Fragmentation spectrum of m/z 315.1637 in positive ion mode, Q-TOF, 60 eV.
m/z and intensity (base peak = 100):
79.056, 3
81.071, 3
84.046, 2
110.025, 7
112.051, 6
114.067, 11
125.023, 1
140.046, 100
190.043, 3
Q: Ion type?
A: [M+H]+
Q: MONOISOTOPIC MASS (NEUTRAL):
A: 314.1554
Q: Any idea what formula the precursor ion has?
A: C14H21F2N4O2+
Q: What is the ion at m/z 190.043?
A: C6H6F2N3O2+
Q: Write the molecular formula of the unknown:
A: C14H20F2N4O2
Q: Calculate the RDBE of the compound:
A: 6
Q: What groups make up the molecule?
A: urea; pyrazole
Q: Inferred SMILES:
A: Cn1nc(NC(=O)NCC2(C3CC3)CCC2)cc1OC(F)F
